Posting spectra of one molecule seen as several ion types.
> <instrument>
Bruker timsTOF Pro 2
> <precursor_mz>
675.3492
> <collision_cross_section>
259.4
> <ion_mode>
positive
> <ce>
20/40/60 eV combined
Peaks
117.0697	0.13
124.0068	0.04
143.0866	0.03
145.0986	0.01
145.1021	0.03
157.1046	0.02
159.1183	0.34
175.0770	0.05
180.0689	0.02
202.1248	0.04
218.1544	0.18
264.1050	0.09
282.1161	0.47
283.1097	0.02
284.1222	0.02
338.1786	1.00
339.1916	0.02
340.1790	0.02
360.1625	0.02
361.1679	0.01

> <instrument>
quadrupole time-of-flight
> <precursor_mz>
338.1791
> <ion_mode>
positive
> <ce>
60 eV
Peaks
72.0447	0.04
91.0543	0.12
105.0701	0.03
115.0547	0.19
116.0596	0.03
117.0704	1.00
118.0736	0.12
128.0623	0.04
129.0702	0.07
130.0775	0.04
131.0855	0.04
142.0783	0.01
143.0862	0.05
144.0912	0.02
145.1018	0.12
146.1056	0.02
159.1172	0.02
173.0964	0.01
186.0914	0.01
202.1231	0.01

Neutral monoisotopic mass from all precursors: 337.1710 from 675.3492 as [2M+H]+; 337.1718 from 338.1791 as [M+H]+.
1. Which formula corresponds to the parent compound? C18H27NO3S
2. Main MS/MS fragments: from the [2M+H]+ precursor, 338.1786 C18H28NO3S+; 282.1161 C14H20NO3S+; 218.1544 C14H20NO+; 159.1183 C12H15+; 117.0697 C9H9+
3. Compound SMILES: CC1(CNC(=O)CS(=O)(=O)C(C)(C)C)CCCc2ccccc21
